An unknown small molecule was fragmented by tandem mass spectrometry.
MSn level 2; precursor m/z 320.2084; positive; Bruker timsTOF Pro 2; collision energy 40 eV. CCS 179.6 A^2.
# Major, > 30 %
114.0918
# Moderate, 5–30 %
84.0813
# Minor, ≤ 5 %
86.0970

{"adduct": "[M+H]+", "formula": "C16H25N5O2", "smiles": "CCN1CCOCC1C(=O)N1CCN(c2nccnc2C)CC1"}
